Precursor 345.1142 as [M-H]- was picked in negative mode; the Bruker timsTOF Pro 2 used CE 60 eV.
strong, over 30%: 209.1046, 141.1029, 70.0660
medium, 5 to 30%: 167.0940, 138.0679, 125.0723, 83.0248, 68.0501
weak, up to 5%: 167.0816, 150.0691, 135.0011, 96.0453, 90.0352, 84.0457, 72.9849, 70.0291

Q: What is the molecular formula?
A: C15H18N6O2S
Q: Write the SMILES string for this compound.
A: CC(=O)N1CCCN(C(=O)Nc2nnc(-c3ccccn3)s2)CC1
